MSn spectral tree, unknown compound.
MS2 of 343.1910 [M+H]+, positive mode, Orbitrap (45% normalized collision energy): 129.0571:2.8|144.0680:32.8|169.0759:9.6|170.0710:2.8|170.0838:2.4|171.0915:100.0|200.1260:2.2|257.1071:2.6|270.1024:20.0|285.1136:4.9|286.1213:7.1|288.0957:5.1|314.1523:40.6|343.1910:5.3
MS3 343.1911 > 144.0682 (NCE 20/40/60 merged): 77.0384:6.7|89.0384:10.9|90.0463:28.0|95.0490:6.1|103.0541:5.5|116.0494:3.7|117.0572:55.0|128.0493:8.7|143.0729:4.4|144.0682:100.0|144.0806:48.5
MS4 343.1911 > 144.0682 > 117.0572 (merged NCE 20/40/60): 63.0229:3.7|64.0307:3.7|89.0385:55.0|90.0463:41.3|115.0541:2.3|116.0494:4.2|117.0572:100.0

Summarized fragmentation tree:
C22H23N4+ -(C13H15N2)-> C9H8N2+ -(CHN)-> C8H7N+
1. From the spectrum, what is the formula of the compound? C22H22N4
2. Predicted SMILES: c1cc(=NN=c2ccc3ccccc3n2CC)n(CC)c2ccccc12
